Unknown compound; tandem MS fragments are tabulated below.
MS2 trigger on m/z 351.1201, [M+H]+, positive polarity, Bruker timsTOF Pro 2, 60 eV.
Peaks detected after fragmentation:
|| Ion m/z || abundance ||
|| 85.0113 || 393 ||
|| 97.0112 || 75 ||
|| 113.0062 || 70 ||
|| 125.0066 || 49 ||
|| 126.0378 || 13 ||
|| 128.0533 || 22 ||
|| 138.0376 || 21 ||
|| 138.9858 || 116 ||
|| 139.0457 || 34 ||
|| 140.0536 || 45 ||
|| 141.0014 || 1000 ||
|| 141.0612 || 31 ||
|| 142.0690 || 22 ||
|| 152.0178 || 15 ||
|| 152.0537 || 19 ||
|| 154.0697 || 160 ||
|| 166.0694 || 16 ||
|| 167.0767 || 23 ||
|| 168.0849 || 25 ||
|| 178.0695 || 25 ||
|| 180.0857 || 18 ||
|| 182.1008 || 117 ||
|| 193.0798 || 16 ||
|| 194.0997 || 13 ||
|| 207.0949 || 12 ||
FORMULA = C17H22N2O2S2
SMILES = CC(C)c1csc(C2CCCN(Cc3ccsc3C(=O)O)C2)n1
NAME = 3-({3-[4-(propan-2-yl)-1,3-thiazol-2-yl]piperidin-1-yl}methyl)thiophene-2-carboxylic acid
